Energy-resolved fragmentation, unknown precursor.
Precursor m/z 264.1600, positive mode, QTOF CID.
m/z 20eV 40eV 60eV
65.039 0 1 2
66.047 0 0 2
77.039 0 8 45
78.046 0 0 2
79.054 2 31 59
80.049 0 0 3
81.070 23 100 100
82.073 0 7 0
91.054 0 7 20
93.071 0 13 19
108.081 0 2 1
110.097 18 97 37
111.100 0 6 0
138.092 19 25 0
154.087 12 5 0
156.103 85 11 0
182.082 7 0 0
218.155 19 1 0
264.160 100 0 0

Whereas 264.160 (C15H22NO3+) is the most intense fragment under gentle conditions, 81.070 (C6H9+) prevails under harsh ones.
Which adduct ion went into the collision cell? [M+H]+. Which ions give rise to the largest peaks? 218.155 C14H20NO+; 156.103 C8H14NO2+; 154.087 C8H12NO2+; 138.092 C8H12NO+; 110.097 C7H12N+; 93.071 C7H9+; 91.054 C7H7+; 81.070 C6H9+. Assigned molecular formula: C15H21NO3. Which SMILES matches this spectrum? O=C(C1CC2CC2C1)N1CC2CCCC2(C(=O)O)C1.
